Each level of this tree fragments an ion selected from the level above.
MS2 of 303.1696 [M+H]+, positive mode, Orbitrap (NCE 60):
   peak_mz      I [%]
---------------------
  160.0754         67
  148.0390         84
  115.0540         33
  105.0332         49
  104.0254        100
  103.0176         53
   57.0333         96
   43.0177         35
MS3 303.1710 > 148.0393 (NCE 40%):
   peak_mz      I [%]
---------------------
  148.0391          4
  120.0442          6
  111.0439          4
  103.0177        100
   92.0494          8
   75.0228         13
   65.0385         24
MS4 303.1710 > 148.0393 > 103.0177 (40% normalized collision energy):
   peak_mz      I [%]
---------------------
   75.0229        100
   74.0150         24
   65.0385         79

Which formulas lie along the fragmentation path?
C17H23N2O3+ -(C9H17NO)-> C8H6NO2+ -(CH3NO)-> C7H3O+
1. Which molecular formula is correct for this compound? C17H22N2O3
2. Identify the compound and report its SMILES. CC1(NC(=O)c2ccc(C(=O)NC3CC3)cc2)CCCOC1
